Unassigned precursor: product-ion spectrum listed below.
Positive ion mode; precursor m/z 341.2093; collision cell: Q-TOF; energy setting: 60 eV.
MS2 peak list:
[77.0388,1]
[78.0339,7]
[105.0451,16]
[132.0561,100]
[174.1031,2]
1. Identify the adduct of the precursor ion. [M+H]+
2. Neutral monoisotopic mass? 340.2012
3. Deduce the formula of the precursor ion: C18H25N6O+
4. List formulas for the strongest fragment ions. 132.0561 C7H6N3+, 105.0451 C6H5N2+, 78.0339 C5H4N+
5. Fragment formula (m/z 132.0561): C7H6N3+
6. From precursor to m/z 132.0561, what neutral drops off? C11H19N3O
7. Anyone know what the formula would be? C18H24N6O
8. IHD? 10
9. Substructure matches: secondary amine, pyridine, imidazole, pyrazole
10. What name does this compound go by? (2S,3S)-2-(1-methyl-1H-imidazol-2-yl)-N-{[1-(propan-2-yl)-1H-pyrazolo[3,4-b]pyridin-5-yl]methyl}oxolan-3-amine
11. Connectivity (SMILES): n1cc2cc(CNC3CCOC3c3nccn3C)cnc2n1C(C)C
